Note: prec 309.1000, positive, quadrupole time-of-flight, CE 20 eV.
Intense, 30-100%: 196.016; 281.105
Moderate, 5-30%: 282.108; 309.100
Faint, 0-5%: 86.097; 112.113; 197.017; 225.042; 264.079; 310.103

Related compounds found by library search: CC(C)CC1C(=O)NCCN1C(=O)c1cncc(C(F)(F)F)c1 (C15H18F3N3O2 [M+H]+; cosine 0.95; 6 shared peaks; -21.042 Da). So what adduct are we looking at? [M+H]+. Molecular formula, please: C11H15F3N4OS. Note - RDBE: 5. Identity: 3-(2-methylpropyl)-4-[3-(trifluoromethyl)-1,2,4-thiadiazol-5-yl]piperazin-2-one. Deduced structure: CC(C)CC1C(=O)NCCN1c1nc(C(F)(F)F)ns1.
